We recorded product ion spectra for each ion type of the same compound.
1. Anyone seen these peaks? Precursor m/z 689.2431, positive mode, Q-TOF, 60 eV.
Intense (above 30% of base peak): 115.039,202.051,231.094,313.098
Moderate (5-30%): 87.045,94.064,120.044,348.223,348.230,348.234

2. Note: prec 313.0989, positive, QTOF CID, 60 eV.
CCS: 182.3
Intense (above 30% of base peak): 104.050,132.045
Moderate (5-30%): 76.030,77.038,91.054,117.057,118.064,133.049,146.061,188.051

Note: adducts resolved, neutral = 344.1179 from 689.2431 as [2M+H]+; 344.1178 from 313.0989 as [M+H-CH3OH]+.
Question: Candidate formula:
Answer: C18H17FN2O4
Question: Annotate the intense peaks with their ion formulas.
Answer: from the [2M+H]+ precursor, 120.044 C7H6NO+; 115.039 C5H7O3+; 94.064 C6H8N+; 87.045 C4H7O2+
Question: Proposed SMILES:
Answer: COC(=O)CCC(=O)Nc1cccc(C(=O)Nc2cccc(F)c2)c1
Question: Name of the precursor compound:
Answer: methyl 3-({3-[(3-fluorophenyl)carbamoyl]phenyl}carbamoyl)propanoate
